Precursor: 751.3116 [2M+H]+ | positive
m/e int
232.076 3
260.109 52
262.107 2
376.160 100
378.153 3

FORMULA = C21H21N5S
FRAGMENTS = 376.160 C21H22N5S+, 260.109 C13H16N4S+
NAME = 3-({[4-(4-methylphenyl)-5-(pyrrolidin-1-yl)-4H-1,2,4-triazol-3-yl]sulfanyl}methyl)benzonitrile
SMILES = Cc1ccc(-n2c(SCc3cccc(C#N)c3)nnc2N2CCCC2)cc1
INSTRUMENT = Bruker timsTOF Pro 2
COLLISION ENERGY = 60 eV
CCS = 273.0
